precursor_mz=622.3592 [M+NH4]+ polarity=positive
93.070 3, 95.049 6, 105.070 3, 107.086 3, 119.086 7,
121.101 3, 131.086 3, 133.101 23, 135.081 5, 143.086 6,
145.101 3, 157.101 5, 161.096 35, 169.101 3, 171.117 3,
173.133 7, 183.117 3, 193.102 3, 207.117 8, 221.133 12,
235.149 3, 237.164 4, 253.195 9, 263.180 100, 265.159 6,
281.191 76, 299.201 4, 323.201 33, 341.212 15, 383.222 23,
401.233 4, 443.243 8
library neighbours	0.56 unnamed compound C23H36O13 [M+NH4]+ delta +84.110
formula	C33H48O10
class	Diterpenoids
groups	ester
smiles	C=C1C(OC(C)=O)CCC2(C)C(OC(C)=O)C(OC(C)=O)C3=C(C)CC(OC(=O)C(C)CC)C(C(OC(C)=O)C12)C3(C)C
instrument	Orbitrap ID-X
collision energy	NCE 20
